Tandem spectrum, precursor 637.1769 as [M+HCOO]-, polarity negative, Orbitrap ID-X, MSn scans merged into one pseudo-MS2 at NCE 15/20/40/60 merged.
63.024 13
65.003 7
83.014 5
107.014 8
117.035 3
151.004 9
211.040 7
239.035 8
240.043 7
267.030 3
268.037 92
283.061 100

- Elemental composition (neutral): C28H32O14
- Classification: Phenylpropanoids and polyketides > Flavonoids
- Canonical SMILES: COc1ccc(-c2cc(=O)c3c(O)cc(OC4OC(COC5OC(C)C(O)C(O)C5O)C(O)C(O)C4O)cc3o2)cc1
- Proper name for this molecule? Linarin
- Known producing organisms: Buddleja officinalis, Cirsium japonicum, Chrysanthemum x morifolium and others
